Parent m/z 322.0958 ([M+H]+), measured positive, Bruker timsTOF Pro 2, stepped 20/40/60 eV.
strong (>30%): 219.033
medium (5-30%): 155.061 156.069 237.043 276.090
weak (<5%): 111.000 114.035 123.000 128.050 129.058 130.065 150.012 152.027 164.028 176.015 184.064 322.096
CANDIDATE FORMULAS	C15H16ClN3O3 (+1.6 ppm), C9H20FNO8S (-2.6 ppm), C11H9F2N9O (-4.0 ppm), C21H11N3O (-5.3 ppm), C10H18F3NO5S (+8.5 ppm); 68 CHNOPSFCl formulas within 10 ppm
FORMULA	C15H16ClN3O3
GROUPS	carboxylic acid; amide; benzene ring; pyrazole; aryl chloride
SMILES	CCC(NC(=O)c1cc(C)n(-c2ccccc2Cl)n1)C(=O)O
